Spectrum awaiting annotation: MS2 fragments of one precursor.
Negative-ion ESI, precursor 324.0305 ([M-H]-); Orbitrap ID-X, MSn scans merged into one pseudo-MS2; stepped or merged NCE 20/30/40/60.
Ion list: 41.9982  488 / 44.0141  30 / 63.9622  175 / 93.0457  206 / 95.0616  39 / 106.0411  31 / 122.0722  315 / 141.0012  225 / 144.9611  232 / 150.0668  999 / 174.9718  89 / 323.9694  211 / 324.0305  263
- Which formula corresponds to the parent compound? C14H13Cl2N3O2
- What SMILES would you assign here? O=C(C(O)c1cc(Cl)cc(Cl)c1)N1CCc2[nH]ncc2C1
